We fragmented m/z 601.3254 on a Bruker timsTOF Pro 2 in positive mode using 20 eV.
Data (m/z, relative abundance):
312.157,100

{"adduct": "[2M+Na]+", "formula": "C17H23NO3", "rdbe": "7"}
